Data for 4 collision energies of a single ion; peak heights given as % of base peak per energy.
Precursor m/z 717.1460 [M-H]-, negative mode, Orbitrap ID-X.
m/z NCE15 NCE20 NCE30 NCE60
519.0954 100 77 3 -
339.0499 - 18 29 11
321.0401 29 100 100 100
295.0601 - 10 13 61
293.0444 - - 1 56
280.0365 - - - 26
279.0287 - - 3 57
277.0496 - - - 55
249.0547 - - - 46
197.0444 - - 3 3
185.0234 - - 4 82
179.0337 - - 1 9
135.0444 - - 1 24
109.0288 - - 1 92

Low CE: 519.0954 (C27H19O11-) most intense. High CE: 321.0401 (C18H9O6-) most intense.
- Write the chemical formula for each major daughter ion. 519.0954 C27H19O11-; 339.0499 C18H11O7-; 321.0401 C18H9O6-; 295.0601 C17H11O5-; 293.0444 C17H9O5-; 277.0496 C17H9O4-; 249.0547 C16H9O3-; 185.0234 C11H5O3-
- Formula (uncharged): C36H30O16
- Give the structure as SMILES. O=C(C=Cc1ccc(O)c(O)c1C(=Cc1ccc(O)c(O)c1)C(=O)OC(Cc1ccc(O)c(O)c1)C(=O)O)OC(Cc1ccc(O)c(O)c1)C(=O)O
- Name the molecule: Salvianolic acid E
